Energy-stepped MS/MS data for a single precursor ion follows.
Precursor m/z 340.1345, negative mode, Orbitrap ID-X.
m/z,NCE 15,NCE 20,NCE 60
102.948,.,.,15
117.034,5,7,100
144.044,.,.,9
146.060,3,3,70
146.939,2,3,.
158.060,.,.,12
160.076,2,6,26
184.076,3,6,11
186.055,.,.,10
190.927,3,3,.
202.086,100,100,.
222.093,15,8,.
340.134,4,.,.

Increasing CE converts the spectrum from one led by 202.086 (C12H12NO2-) to one led by 117.034 (C8H5O-).
1. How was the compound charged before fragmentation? [M-H]-
2. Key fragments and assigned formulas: 202.086 C12H12NO2-, 184.076 C12H10NO-, 160.076 C10H10NO-, 158.060 C10H8NO-, 146.060 C9H8NO-, 117.034 C8H5O-
3. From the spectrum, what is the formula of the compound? C20H20FNO3
4. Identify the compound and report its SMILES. CC(O)(CNC(=O)CCc1ccccc1F)c1cc2ccccc2o1
